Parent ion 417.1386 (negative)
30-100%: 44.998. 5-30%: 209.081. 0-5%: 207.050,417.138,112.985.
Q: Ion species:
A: [M+HCOO]-
Q: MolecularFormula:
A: C17H24O9
Q: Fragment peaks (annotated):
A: 209.081 C11H13O4-, 44.998 CHO2-
Q: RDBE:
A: 6
Q: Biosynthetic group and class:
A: Terpenoids; Monoterpenoids
Q: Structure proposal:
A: COc1cc(C=CCO)cc(OC)c1OC1OC(CO)C(O)C(O)C1O
Q: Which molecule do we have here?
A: Syringin
Q: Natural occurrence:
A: Eleutherococcus senticosus, Viscum album, among others
Q: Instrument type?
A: Orbitrap ID-X
Q: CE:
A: 15% (normalized)
